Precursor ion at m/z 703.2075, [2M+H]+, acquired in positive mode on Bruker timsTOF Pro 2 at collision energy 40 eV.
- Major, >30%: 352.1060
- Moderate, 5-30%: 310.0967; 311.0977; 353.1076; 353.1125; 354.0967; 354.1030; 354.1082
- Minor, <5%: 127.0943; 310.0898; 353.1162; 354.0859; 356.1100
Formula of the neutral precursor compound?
C16H18ClN3O4
Note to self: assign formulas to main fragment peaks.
352.1060 C16H19ClN3O4+
Suggested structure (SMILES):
CC(=O)N1CCC(NC(=O)Cn2c(=O)oc3cc(Cl)ccc32)CC1
So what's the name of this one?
N-(1-acetylpiperidin-4-yl)-2-(6-chloro-2-oxo-2,3-dihydro-1,3-benzoxazol-3-yl)acetamide
